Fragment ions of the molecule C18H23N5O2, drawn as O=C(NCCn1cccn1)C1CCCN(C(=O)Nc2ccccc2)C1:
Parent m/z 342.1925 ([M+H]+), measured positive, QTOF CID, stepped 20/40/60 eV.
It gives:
strong (>30%): 181.098 249.135
medium (5-30%): 95.061 223.156 342.193 88.040 84.082 112.079 94.066
weak (<5%): 153.103 138.064 231.114
